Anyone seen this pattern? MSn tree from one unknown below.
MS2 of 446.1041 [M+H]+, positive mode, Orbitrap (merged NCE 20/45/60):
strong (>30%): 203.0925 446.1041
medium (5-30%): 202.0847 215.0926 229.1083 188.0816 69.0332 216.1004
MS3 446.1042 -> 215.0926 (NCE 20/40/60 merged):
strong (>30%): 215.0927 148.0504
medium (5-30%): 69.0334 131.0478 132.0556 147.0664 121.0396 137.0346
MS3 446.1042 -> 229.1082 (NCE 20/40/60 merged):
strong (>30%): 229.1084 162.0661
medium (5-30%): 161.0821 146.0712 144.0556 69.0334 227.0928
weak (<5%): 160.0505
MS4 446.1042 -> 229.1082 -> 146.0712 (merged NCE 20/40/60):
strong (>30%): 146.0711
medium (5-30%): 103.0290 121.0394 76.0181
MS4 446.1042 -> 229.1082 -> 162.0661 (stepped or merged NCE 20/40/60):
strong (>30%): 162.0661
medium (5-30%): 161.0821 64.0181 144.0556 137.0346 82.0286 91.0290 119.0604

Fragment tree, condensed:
C20H21ClN5O3S+ -(C9H10ClNO2S)-> C11H11N4O+
C20H21ClN5O3S+ -(C8H8ClNO2S)-> C12H13N4O+ -(C4H5NO)-> C8H8N3+
FORMULA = C20H20ClN5O3S
SMILES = O=S(=O)(c1cccc(Cl)c1)N1CCN(c2ccc(-c3noc(C4CC4)n3)cn2)CC1
